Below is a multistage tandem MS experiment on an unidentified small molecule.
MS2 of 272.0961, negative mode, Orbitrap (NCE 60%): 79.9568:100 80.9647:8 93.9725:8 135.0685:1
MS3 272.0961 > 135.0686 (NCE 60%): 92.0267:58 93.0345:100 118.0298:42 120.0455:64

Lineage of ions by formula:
C12H18NO4S- -(C4H9O3S)-> C8H9NO-
Q: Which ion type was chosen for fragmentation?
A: [M-H]-
Q: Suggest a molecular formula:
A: C12H19NO4S
Q: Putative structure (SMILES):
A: CCN(CCCS(=O)(=O)O)c1cccc(OC)c1
